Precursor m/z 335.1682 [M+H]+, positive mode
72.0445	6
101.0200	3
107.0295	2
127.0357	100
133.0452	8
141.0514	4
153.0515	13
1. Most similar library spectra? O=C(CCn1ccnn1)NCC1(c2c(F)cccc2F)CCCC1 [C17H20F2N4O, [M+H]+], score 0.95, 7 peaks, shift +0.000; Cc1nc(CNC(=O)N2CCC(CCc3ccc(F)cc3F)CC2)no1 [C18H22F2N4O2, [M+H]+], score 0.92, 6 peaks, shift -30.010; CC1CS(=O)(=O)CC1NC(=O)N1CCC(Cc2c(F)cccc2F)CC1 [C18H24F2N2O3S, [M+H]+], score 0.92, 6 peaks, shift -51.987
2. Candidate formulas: C17H20F2N4O (+1.2 ppm), C12H18N10O2 (-1.5 ppm), C13H26ClF3N2O2 (-7.7 ppm), C16H28Cl2N2O (+9.1 ppm); 40 CHNOPSFCl formulas within 10 ppm
3. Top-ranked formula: C17H20F2N4O
4. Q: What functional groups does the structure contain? amide, benzene ring, aryl fluoride
5. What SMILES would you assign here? C(=O)(CCn1cncn1)NCC1(c2c(F)cccc2F)CCCC1
6. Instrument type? Bruker timsTOF Pro 2
7. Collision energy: 60 eV
8. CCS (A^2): 176.3
